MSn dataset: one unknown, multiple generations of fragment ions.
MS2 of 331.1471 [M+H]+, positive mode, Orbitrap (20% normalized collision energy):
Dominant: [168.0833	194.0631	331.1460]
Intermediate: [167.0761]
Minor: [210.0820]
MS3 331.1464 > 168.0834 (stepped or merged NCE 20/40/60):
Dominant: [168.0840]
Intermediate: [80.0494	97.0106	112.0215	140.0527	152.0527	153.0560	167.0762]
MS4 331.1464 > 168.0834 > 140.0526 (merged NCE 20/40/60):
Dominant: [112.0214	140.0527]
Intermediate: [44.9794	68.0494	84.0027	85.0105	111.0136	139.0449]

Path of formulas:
C18H23N2O2S+ -(C9H9NO2)-> C9H14NS+ -(C2H4)-> C7H10NS+
{"formula": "C18H22N2O2S", "smiles": "CCN1CCCc2cc(C(=O)NCc3cccc(OC)c3)sc21", "name": "7-ETHYL-N-[(3-METHOXYPHENYL)METHYL]-4H,5H,6H,7H-THIENO[2,3-B]PYRIDINE-2-CARBOXAMIDE"}
